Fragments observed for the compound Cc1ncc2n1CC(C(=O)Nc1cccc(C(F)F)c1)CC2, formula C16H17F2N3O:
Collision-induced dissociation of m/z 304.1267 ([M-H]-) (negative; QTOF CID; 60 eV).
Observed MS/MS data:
94.055|0.06
102.036|1.00
107.062|0.25
121.077|0.57 <C7H9N2->
122.042|0.11
134.047|0.03 <C7H6N2O->
135.093|0.05
142.045|0.03
142.049|0.04 <C7H6F2N->
149.073|0.02 <C8H9N2O->
170.060|0.03 <C11H8NO->
Ion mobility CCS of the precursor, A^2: 175.1
